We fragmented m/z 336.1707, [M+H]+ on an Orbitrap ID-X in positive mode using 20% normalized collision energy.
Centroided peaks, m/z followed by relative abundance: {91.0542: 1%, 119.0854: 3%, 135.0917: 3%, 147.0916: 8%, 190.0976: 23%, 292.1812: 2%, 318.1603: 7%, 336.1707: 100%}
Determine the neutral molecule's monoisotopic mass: 335.1634. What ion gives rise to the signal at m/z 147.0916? C9H11N2+. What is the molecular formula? C20H21N3O2. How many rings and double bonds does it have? 12. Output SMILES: c1cccc(C(CC)C(=O)Nc2c(C)nc3ccc(C)cn3c2=O)c1.
